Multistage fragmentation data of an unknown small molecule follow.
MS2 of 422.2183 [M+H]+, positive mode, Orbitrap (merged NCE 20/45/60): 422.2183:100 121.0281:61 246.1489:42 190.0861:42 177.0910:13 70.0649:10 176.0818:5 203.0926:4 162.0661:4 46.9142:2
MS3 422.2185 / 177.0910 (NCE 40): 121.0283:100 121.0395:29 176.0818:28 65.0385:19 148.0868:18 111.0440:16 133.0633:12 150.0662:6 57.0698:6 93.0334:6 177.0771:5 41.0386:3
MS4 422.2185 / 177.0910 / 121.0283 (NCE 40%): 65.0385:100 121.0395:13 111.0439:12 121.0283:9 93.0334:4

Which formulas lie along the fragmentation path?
C23H28N5O3+, minus C12H15N5O gives C11H13O2+, minus C4H8 gives C7H5O2+
FORMULA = C23H27N5O3
SMILES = CCCCOc1ccc(C(=O)N2CCN(c3nc4ccncc4n(C)c3=O)CC2)cc1
NAME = 2-[4-(4-BUTOXYBENZOYL)PIPERAZIN-1-YL]-4-METHYL-3H,4H-PYRIDO[3,4-B]PYRAZIN-3-ONE
